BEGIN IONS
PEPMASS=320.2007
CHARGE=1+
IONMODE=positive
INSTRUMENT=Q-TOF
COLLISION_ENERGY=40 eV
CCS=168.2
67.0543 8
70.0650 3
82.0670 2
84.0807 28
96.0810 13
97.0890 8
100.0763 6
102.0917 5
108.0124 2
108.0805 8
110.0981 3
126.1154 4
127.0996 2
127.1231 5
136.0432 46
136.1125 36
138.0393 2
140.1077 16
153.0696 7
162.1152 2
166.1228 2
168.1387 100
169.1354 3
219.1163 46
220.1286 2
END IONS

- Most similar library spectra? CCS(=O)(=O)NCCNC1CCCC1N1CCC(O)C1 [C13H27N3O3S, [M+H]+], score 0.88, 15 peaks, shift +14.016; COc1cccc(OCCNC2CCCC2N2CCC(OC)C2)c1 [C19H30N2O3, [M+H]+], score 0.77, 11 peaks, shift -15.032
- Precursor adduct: [M+H]+
- Top-ranked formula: C14H29N3O3S
- Write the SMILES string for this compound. CCS(=O)(=O)NCCNC1CCCC1N1CCC(OC)C1
